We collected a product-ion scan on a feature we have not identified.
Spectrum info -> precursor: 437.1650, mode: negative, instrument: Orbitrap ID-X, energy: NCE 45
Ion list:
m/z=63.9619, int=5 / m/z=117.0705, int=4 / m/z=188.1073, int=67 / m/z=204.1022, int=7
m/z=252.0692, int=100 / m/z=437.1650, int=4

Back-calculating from [M-H]-, 437.1650 + 1.0073 yields a neutral mass of 438.1723 Da.
5 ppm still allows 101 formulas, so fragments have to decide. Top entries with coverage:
C15H27F5N4O3S -0.3 ppm, 98%
C23H26N4O3S -0.7 ppm, 100%
C15H30N6O5S2 +0.8 ppm, 100%
C15H28ClFN8O2S -1.3 ppm, 100%
C17H27N8O2PS +1.7 ppm, 100%
Coverage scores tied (C23H26N4O3S, C15H30N6O5S2); formula set to C23H26N4O3S (-0.7 ppm, RDBE 13).
Taking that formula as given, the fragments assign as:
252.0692 C12H14NO3S-, loss of C11H11N3
188.1073 C12H14NO-, loss of C11H11N3O2S
117.0705 C9H9-, loss of C14H16N4O3S
63.9619 O2S-, loss of C23H25N4O
Name: 3-acetyl-N-[3-(3,5-dimethylphenyl)-1H-pyrazol-5-yl]-2,3,4,5-tetrahydro-1H-3-benzazepine-7-sulfonamide; Formula: C23H26N4O3S; SMILES: CC(=O)N1CCc2ccc(S(=O)(=O)Nc3cc(-c4cc(C)cc(C)c4)[nH]n3)cc2CC1
